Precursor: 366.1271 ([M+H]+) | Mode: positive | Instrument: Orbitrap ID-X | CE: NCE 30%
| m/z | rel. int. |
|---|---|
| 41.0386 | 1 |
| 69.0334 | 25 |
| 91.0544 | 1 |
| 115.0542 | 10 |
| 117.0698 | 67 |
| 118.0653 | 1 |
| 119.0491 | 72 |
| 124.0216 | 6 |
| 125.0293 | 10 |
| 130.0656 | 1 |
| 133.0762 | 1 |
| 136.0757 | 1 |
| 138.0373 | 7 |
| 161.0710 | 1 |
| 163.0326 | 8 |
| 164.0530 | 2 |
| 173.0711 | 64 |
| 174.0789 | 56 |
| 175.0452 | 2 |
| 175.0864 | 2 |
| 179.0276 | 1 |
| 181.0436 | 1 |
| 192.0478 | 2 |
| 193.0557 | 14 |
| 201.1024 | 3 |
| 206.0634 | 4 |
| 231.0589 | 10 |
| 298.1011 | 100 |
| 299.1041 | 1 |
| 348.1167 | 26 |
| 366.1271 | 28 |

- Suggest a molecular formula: C20H19N3O2S
- Annotated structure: Cc1ccccc1-c1nnc(CSc2ccc(NC(=O)C3CC3)cc2)o1
- Which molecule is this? N-[4-({[5-(2-METHYLPHENYL)-1,3,4-OXADIAZOL-2-YL]METHYL}SULFANYL)PHENYL]CYCLOPROPANECARBOXAMIDE
